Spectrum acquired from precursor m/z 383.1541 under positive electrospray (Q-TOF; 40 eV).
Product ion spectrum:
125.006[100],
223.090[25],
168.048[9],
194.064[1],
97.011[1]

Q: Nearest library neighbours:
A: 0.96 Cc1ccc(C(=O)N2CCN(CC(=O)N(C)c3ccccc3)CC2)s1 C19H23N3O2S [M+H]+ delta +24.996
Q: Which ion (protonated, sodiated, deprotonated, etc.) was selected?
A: [M+H]+
Q: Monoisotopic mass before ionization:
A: 382.1463
Q: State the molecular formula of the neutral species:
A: C20H22N4O2S
Q: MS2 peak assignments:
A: 223.090 C11H15N2OS+; 168.048 C8H10NOS+; 125.006 C6H5OS+
Q: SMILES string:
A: Cc1ccc(C(=O)N2CCN(Cc3nc4ccccc4c(=O)n3C)CC2)s1
